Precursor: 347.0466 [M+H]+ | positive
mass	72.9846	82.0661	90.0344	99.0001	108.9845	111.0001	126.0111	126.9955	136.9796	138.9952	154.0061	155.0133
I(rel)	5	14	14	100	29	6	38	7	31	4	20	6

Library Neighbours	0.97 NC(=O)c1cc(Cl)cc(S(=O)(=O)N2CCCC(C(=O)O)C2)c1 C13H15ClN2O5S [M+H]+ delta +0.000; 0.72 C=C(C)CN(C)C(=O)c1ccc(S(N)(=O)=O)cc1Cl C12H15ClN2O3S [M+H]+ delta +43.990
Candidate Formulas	C13H15ClN2O5S (+0.9 ppm), C12H18ClF2O3PS (+6.5 ppm), C10H10F4N2O7 (-8.9 ppm); 134 CHNOPSFCl formulas within 10 ppm
Formula	C13H15ClN2O5S
Groups	carboxylic acid; amide; sulfonamide; benzene ring; piperidine; aryl chloride
Smiles	NC(=O)c1cc(Cl)cc(S(=O)(=O)N2CCC(C(=O)O)CC2)c1
Instrument	Bruker timsTOF Pro 2
Collision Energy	60 eV
Ccs	173.2
